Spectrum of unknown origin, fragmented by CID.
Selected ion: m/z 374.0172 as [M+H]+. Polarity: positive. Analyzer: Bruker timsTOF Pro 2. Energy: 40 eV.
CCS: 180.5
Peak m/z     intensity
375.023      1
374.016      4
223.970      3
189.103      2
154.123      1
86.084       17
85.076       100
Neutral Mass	373.0096
Precursor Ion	C13H17BrN3O3S+
Fragments	223.970 C9H7BrNO+; 86.084 C4H10N2+; 85.076 C4H9N2+
Formula	C13H16BrN3O3S
Rdbe	7
Groups	lactam; secondary amine; sulfonamide; benzene ring; piperazine; aryl bromide
Smiles	O=C1CCc2cc(Br)c(S(=O)(=O)N3CCNCC3)cc2N1
